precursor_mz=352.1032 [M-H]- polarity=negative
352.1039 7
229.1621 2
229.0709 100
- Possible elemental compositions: C15H14F3N5O2 (+1.5 ppm), C15H17F2N5OS (-4.8 ppm), C20H14F3N3 (-9.9 ppm); 84 CHNOPSFCl formulas within 10 ppm
- Determine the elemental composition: C15H14F3N5O2
- Which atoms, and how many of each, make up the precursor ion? C15H13F3N5O2-
- What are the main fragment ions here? 229.0709 C9H8F3N4-
- SMILES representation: c1(C)c(CC(=O)NCc2ccco2)c(C)nc2nc(C(F)(F)F)nn12
- Name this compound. 2-[5,7-dimethyl-2-(trifluoromethyl)-[1,2,4]triazolo[1,5-a]pyrimidin-6-yl]-N-[(furan-2-yl)methyl]acetamide
- Instrument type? Bruker timsTOF Pro 2
- Energy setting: 20 eV
- CCS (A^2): 175.6
